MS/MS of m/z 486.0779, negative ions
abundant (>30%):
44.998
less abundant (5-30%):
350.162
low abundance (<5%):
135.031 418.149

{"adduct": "[M+HCOO]-", "formula": "C20H20BrN5O2", "fragments": "350.162 C19H20N5O2-", "smiles": "O=C(c1noc2c1CCCC2)N1CCn2c(Cc3cccc(Br)c3)nnc2C1", "instrument": "Orbitrap ID-X", "collision_energy": "NCE 15"}
